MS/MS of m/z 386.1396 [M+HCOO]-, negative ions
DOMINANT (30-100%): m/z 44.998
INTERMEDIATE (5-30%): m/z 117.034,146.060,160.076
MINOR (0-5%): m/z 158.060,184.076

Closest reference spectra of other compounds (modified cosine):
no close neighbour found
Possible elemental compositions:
C14H21FN5O2P (-0.9 ppm), C14H25ClFNO5 (+2.5 ppm), C17H25Cl2N3 (-3.4 ppm), C13H28NO5PS (-3.5 ppm), C20H20FNO3 (-3.9 ppm); 29 CHNOPSFCl formulas within 5 ppm
What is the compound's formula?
C20H20FNO3
Exercise: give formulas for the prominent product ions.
160.076 C10H10NO-; 146.060 C9H8NO-; 117.034 C8H5O-
Proposed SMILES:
CC(O)(CNC(=O)CCc1ccccc1F)c1cc2ccccc2o1
Which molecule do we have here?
N-[2-(1-benzofuran-2-yl)-2-hydroxypropyl]-3-(2-fluorophenyl)propanamide
Instrument:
Orbitrap ID-X
CE:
NCE 60
